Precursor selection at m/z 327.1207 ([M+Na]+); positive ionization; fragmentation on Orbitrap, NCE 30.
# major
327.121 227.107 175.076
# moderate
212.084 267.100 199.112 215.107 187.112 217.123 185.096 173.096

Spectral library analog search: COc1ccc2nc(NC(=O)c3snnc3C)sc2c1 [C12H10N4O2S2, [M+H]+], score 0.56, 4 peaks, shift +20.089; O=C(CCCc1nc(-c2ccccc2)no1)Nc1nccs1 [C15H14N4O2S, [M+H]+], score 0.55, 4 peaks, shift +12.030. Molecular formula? C17H20O5. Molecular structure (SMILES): CC(=O)OC1c2c(C)coc2C(=O)C23OC2CCC(C)C13C. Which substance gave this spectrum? 1,10-Epoxydecompositin. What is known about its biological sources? Senecio lopezii, Kleinia grandiflora and others.
